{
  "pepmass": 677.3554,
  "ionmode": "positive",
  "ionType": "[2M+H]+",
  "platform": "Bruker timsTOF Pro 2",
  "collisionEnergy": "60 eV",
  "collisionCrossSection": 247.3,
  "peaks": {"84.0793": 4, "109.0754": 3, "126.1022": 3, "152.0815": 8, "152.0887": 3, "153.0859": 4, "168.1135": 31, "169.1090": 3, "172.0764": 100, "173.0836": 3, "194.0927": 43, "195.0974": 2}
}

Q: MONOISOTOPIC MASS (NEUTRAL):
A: 338.1743
Q: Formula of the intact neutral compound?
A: C19H22N4O2
Q: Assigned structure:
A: Cc1cc(C)c2cc(C(=O)N3CCCC(c4noc(C)n4)C3)[nH]c2c1
Q: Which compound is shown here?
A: 4,6-dimethyl-2-[3-(5-methyl-1,2,4-oxadiazol-3-yl)piperidine-1-carbonyl]-1H-indole
